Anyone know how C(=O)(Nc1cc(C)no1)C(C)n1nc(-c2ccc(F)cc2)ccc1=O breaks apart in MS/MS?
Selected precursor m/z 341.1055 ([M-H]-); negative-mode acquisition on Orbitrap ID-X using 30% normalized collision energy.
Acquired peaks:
41.9980 11 CNO-
95.0297 2 C6H4F-
174.0717 2
175.0429 100
176.0508 5
217.0773 42
341.1049 2 C17H14FN4O3-
